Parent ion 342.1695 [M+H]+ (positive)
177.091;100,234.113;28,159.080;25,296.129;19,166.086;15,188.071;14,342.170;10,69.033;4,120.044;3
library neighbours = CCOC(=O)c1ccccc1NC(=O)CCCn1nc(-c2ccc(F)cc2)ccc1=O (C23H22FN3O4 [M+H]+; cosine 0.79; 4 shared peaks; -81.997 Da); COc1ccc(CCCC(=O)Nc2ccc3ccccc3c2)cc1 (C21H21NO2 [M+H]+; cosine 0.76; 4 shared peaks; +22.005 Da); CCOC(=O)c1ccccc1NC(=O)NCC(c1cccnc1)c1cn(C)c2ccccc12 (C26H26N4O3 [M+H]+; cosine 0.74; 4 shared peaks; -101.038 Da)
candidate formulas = C10H21F2N7O4 (-0.2 ppm), C12H27N3O6S (+0.5 ppm), C20H23NO4 (-1.4 ppm), C11H25FN5O4P (-1.7 ppm), C13H29ClN3O3P (-3.8 ppm); 22 CHNOPSFCl formulas within 5 ppm
formula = C20H23NO4
fragments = 296.129 C18H18NO3+, 234.113 C13H16NO3+, 177.091 C11H13O2+, 166.086 C9H12NO2+, 159.080 C11H11O+
neutral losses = C2H6O (ethanol) to 296.129
groups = ester, amide, benzene ring
name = ethyl 2-{[4-(2-methylphenoxy)butanoyl]amino}benzoate
smiles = CCOC(=O)c1ccccc1NC(=O)CCCOc1ccccc1C
instrument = Orbitrap ID-X
collision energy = NCE 15%
